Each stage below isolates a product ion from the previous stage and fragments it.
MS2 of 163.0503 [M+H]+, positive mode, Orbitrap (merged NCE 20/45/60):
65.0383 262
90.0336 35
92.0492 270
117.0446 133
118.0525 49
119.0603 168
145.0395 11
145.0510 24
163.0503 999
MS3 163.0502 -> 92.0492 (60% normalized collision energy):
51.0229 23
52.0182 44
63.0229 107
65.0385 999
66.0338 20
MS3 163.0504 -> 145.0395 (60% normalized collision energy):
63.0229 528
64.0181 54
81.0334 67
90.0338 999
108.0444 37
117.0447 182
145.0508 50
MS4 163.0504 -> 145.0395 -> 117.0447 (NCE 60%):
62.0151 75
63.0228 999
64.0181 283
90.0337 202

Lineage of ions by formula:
C8H7N2O2+ -(H2O)-> C8H5N2O+ -(CO)-> C7H5N2+
Formula: C8H6N2O2
Smiles: O=C(O)c1ccc2nc[nH]c2c1
